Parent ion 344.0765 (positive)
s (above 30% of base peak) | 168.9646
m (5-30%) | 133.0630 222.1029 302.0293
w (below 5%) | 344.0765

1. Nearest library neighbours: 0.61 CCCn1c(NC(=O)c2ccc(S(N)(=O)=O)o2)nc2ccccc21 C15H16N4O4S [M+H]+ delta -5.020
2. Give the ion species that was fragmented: [M+H]+
3. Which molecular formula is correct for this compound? C17H18BrN3
4. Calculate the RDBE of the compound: 10
5. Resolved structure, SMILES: c1cc(CNc2nc3ccccc3n2C(C)C)ccc1Br
6. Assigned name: N-[(4-BROMOPHENYL)METHYL]-1-(PROPAN-2-YL)-1H-1,3-BENZODIAZOL-2-AMINE
7. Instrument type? Orbitrap ID-X
8. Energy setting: NCE 45
